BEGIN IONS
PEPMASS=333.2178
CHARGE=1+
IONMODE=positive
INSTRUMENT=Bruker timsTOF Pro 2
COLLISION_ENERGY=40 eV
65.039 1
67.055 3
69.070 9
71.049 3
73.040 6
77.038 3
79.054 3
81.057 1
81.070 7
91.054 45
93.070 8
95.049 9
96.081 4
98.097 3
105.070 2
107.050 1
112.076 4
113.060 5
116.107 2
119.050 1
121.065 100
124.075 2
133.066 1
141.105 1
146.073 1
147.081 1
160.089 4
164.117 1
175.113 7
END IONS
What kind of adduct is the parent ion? [M+H]+
Which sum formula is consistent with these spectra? C19H28N2O3
Contained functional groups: alcohol, methoxy, urea, benzene ring
Enter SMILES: COc1ccccc1C1(CNC(=O)N2CC(C(C)(C)O)C2)CCC1
